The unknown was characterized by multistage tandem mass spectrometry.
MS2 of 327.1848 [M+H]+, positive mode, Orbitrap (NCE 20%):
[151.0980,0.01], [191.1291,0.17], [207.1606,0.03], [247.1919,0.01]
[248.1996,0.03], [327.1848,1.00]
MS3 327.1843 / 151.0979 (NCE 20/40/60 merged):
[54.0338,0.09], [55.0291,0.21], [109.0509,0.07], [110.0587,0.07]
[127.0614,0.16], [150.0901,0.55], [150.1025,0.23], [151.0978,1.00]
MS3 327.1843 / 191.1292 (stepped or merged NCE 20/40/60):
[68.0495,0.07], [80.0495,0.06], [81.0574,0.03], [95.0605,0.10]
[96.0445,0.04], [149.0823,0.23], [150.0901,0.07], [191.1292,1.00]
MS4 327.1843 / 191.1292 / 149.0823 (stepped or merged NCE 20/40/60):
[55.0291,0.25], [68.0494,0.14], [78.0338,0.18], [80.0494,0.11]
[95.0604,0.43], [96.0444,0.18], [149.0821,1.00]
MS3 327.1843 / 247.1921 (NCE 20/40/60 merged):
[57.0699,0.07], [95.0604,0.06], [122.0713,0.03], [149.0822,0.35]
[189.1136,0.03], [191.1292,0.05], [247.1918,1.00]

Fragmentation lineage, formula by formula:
C15H27N4O2S+, minus C8H16O2S gives C7H11N4+
C15H27N4O2S+, minus C5H12O2S gives C10H15N4+, minus C3H6 gives C7H9N4+
C15H27N4O2S+, minus CH4O2S gives C14H23N4+
formula	C15H26N4O2S
smiles	C=CCn1c(CS(C)(=O)=O)nnc1N1CCC(C(C)(C)C)C1
